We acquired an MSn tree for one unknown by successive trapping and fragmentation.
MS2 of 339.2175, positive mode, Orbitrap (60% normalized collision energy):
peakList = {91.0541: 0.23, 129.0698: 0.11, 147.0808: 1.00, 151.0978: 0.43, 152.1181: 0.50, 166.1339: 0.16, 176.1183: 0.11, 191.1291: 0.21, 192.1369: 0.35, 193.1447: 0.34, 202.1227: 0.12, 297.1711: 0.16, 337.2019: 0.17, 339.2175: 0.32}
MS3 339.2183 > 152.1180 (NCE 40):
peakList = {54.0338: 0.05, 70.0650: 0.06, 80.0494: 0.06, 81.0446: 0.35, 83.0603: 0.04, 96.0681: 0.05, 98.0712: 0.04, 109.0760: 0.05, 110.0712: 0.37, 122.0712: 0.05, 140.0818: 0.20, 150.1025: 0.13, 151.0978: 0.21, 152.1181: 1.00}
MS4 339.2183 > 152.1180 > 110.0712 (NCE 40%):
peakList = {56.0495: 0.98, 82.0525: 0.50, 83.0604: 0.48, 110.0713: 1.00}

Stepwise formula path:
C20H27N4O+ -(C12H13NO)-> C8H14N3+ -(C3H6)-> C5H8N3+
ADDUCT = [M+H]+
FORMULA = C20H26N4O
SMILES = Cc1nc(N2CCCC2)nc(C)c1NC(=O)CCCc1ccccc1
